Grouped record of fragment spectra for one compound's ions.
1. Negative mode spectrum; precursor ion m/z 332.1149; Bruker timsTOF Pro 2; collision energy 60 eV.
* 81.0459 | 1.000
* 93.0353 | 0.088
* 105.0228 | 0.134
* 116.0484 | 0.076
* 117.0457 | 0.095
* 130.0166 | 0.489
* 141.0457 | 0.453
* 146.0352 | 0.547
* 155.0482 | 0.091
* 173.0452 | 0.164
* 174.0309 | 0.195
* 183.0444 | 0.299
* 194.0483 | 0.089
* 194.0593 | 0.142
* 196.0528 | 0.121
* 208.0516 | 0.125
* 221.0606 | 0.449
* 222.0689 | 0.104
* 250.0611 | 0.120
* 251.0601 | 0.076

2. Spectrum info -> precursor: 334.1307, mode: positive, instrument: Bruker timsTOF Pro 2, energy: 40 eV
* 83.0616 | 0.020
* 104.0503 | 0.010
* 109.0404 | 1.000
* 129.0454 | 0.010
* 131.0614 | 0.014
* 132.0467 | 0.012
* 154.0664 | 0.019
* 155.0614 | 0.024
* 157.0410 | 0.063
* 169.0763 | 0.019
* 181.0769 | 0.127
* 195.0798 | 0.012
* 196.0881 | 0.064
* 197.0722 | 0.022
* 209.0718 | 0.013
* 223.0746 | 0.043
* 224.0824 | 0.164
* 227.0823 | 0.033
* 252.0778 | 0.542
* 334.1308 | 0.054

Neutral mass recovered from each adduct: 333.1222 from 332.1149 as [M-H]-; 333.1234 from 334.1307 as [M+H]+.
What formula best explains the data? C18H15N5O2. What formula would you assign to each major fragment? from the [M+H]+ precursor, 252.0778 C14H10N3O2+; 224.0824 C13H10N3O+; 196.0881 C12H10N3+; 181.0769 C12H9N2+; 109.0404 C5H5N2O+. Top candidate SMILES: Cn1nccc1C(=O)Nc1cc(-c2ccoc2)nn1-c1ccccc1. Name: N-[3-(furan-3-yl)-1-phenyl-1H-pyrazol-5-yl]-1-methyl-1H-pyrazole-5-carboxamide.
